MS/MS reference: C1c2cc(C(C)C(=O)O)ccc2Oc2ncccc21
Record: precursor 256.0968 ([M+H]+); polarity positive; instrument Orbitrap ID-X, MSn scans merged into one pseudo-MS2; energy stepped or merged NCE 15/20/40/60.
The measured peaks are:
| m/z | rel. int. | ion |
|---|---|---|
| 167.0729 | 125 | C12H9N+ |
| 183.0679 | 69 | C12H9NO+ |
| 208.0757 | 60 | C14H10NO+ |
| 209.0835 | 62 | C14H11NO+ |
| 210.0914 | 614 | C14H12NO+ |
| 211.0992 | 77 | C14H13NO+ |
| 224.0707 | 99 | C14H10NO2+ |
| 256.0965 | 999 | C15H14NO3+ |
